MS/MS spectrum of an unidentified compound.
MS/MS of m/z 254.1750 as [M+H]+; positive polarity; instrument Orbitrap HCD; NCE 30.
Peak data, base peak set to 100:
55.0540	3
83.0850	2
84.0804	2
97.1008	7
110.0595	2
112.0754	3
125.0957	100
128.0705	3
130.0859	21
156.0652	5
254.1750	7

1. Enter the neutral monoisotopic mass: 253.1678
2. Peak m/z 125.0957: C8H13O+
3. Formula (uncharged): C14H23NO3
4. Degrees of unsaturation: 4
5. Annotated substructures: carboxylic acid, amide, piperidine
6. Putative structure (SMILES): CC1(C)C(C(=O)N2CCC(C(=O)O)CC2)C1(C)C
